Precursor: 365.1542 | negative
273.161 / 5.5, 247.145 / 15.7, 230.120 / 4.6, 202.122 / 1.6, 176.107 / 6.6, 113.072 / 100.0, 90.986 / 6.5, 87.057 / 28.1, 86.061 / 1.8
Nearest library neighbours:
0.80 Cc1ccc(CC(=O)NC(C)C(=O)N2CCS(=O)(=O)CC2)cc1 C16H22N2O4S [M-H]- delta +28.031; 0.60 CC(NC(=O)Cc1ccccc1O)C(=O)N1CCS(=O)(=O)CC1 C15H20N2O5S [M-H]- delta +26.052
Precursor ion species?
[M-H]-
Give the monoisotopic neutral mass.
366.1613
Provide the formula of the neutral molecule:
C18H26N2O4S
Predicted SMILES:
C1CS(=O)(=O)CCN1C(=O)C(C)NC(=O)CCc1ccc(C)cc1C
Instrument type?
Bruker timsTOF Pro 2
CE:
40 eV
CCS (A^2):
185.1
